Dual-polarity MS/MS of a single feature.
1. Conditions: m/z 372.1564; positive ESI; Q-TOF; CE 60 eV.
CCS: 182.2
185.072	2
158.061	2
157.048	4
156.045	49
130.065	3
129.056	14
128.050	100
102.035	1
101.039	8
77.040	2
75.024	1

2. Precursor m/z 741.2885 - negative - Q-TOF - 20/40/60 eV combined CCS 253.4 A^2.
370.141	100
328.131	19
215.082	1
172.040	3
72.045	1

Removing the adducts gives 371.1491 from 372.1564 as [M+H]+, 371.1479 from 741.2885 as [2M-H]-.
Formula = C19H21N3O5
Fragments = from the [2M-H]- precursor, 370.141 C19H20N3O5-; 328.131 C17H18N3O4-
Smiles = CC(=O)N(CC(=O)O)CC1CN(C(=O)c2ccc3ncccc3c2)CCO1
